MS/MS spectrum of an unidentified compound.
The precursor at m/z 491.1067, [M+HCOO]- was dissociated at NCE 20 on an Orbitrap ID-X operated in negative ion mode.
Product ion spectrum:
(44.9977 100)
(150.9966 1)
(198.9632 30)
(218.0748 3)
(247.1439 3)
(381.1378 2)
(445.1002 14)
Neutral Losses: CH2O2 (formic acid from the adduct) to 445.1002
Formula: C20H22N4O4S2
Groups: amide; methoxy; sulfonamide; benzene ring; piperidine
Smiles: COc1cccc(CNC(=O)C2CCCN(S(=O)(=O)c3cccc4nsnc34)C2)c1
